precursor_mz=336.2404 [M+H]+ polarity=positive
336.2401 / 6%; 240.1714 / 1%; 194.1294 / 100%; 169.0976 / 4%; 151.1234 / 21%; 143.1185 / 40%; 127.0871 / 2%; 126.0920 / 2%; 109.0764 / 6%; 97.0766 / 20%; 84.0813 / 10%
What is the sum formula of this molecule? C17H29N5O2
Assign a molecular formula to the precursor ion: C17H30N5O2+
Note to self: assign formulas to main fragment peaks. 194.1294 C10H16N3O+, 169.0976 C8H13N2O2+, 151.1234 C9H15N2+, 143.1185 C7H15N2O+, 109.0764 C6H9N2+, 97.0766 C5H9N2+, 84.0813 C5H10N+
Write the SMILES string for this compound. CC(=O)NC1CCCN(C(=O)NCC(C)Cn2nc(C)cc2C)C1
MS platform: Bruker timsTOF Pro 2
Which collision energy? 20/40/60 eV combined
